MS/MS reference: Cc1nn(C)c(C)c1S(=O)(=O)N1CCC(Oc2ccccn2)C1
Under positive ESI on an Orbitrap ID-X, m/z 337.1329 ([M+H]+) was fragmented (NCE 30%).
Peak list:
- Low (below 5%): 111.0915 [C6H11N2+] 147.0916 [C9H11N2+] 227.0484 [C9H11N2O3S+]
- Mid (5-30%): 68.0494 [C4H6N+] 96.0443 [C5H6NO+] 136.0756 [C8H10NO+] 148.0756 [C9H10NO+] 242.0959 [C10H16N3O2S+] 337.1322 [C15H21N4O3S+]
- High (above 30% of base peak): 173.0379 [C6H9N2O2S+]
